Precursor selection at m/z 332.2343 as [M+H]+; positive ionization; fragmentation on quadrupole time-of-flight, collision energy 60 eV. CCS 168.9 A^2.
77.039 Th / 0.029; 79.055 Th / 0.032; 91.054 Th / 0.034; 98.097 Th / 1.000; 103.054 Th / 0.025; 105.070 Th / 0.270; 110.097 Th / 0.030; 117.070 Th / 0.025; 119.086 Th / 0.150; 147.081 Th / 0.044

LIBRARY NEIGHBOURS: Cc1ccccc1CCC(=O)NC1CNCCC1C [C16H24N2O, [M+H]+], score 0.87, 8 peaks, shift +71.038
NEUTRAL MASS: 331.2260
FORMULA: C19H29N3O2
GROUPS: amide, secondary amine, benzene ring, piperidine
SMILES: CNCC1CCN(C(=O)CNC(=O)CCc2ccc(C)cc2)CC1
